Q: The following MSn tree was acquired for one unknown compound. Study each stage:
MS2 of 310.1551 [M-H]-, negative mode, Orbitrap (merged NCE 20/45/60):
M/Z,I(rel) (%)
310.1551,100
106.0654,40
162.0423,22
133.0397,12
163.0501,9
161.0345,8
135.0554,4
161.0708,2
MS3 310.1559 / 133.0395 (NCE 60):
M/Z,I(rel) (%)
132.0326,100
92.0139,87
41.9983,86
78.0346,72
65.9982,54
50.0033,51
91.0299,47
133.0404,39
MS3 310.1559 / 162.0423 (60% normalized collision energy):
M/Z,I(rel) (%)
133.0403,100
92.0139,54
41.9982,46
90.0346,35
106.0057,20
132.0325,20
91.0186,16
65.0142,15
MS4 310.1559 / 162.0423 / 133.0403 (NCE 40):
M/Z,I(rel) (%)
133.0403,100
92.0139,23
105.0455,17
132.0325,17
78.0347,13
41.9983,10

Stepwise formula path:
C18H20N3O2-, minus C10H14N gives C8H6N2O2-, minus CHO gives C7H5N2O-
Molecular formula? C18H21N3O2. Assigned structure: c12c(NCCCN(C)c3ccccc3)cccc1OCC(=O)N2.
